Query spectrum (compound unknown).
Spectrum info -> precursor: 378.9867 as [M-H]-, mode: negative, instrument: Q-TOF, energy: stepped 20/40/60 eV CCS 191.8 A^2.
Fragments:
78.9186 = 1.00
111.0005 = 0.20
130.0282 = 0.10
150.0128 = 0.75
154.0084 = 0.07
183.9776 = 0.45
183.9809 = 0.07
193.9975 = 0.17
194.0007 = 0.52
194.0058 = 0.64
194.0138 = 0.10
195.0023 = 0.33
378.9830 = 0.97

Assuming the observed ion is [M-H]-, M is 378.9867 + 1.0073 = 379.9940 Da.
The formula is C16H14BrClN2O2 (+3.3 ppm, RDBE 10).
Breaking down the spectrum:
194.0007 C9H5ClNO2-, loss of C7H8BrN
183.9776 C7H7BrN-, loss of C9H6ClNO2
150.0128 C8H5ClN-, loss of C8H8BrNO2
130.0282 C8H4NO-, loss of C8H9BrClNO
111.0005 C6H4Cl-, loss of C10H9BrN2O2
78.9186 Br-, loss of C16H13ClN2O2; bromide
Thus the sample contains N-(4-bromo-2-methylphenyl)-2-[(4-chlorophenyl)formamido]acetamide (C16H14BrClN2O2), drawn as N(CC(=O)Nc1ccc(Br)cc1C)C(=O)c1ccc(Cl)cc1.
